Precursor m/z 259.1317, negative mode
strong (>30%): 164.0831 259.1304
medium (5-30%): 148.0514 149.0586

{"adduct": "[M-H]-", "formula": "C12H16N6O", "smiles": "CC(C)(C)c1cc(NC(=O)c2nccnc2N)[nH]n1", "instrument": "Bruker timsTOF Pro 2", "collision_energy": "20/40/60 eV combined", "ccs": "165.5"}
